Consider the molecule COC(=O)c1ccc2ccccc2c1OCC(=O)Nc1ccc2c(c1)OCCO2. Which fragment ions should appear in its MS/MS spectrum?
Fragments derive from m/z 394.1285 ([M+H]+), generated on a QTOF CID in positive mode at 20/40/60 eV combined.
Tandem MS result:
164.0714 999 C9H10NO2+
362.1028 763 C21H16NO5+
334.1075 246 C20H16NO4+
192.0663 161 C10H10NO3+
318.1125 141 C20H16NO3+
137.0588 116 C8H9O2+
171.0446 88 C11H7O2+
108.0446 69 C6H6NO+
136.0397 68 C7H6NO2+
150.0560 67 C8H8NO2+
136.0523 65 C8H8O2+
190.0505 62 C10H8NO3+
149.0589 61
185.0603 49 C12H9O2+
215.0705 46 C13H11O3+
162.0555 34 C9H8NO2+
157.0655 31 C11H9O+
92.0497 30 C6H6N+
120.0449 26 C7H6NO+
129.0703 25 C10H9+
